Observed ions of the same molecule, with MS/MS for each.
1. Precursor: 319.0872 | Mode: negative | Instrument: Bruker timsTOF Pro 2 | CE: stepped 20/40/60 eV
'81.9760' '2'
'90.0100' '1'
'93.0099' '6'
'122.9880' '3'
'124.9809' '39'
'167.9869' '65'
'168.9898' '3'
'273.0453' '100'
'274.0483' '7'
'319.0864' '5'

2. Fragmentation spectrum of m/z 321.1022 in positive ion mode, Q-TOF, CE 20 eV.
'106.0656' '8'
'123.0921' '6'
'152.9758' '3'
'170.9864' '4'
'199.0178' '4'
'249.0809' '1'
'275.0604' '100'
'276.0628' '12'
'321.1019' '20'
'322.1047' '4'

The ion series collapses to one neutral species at 320.0945 from 319.0872 as [M-H]-; 320.0949 from 321.1022 as [M+H]+.
{"formula": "C14H16N4O3S", "fragments": "from the [M+H]+ precursor, 275.0604 C12H11N4O2S+; 199.0178 C7H7N2O3S+; 170.9864 C5H3N2O3S+; 123.0921 C7H11N2+; 106.0656 C7H8N+", "smiles": "CCOC(=O)Nc1scnc1C(=O)NCCc1cccnc1"}
